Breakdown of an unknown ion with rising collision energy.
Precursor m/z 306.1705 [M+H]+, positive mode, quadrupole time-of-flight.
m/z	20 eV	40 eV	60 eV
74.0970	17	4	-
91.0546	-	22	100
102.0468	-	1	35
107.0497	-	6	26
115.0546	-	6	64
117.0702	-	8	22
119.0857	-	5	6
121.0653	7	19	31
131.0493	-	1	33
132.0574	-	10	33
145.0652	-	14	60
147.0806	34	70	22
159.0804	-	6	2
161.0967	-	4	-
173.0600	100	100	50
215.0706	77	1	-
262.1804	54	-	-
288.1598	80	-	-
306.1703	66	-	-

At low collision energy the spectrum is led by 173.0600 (C11H9O2+); at high energy, 91.0546 (C7H7+) takes over.
FORMULA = C17H23NO4
SMILES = CCCCN1C(=O)CCC(C(=O)O)C1c1ccc(OC)cc1
